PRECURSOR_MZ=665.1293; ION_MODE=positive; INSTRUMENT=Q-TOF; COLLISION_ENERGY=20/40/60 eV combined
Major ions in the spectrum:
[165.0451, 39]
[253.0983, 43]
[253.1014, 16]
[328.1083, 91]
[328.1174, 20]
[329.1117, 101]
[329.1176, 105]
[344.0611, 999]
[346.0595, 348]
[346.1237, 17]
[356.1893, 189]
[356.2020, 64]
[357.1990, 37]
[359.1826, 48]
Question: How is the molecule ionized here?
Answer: [2M+Na]+
Question: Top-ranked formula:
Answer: C15H16ClN3OS
Question: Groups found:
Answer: amide, tertiary amine, pyridine, pyrrolidine, thiophene, aryl chloride
Question: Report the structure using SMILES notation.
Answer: O=C(CN1CCCC1c1cccs1)Nc1ccc(Cl)cn1
